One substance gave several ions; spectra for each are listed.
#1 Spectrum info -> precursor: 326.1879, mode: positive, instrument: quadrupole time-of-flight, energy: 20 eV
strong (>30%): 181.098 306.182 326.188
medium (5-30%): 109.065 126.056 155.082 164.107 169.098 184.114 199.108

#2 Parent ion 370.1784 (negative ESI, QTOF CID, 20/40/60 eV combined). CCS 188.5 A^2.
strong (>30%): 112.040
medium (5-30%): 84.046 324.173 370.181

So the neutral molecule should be 325.1806 from 326.1879 as [M+H]+, 325.1802 from 370.1784 as [M+HCOO]-.
{"formula": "C16H24FN3O3", "fragments": "from the [M+HCOO]- precursor, 324.173 C16H23FN3O3-; 112.040 C5H6NO2-; 84.046 C4H6NO-", "smiles": "N1(C2CN(C(=O)C3(F)CCCCC3)C2)CC(C(=O)NC)CC1=O"}
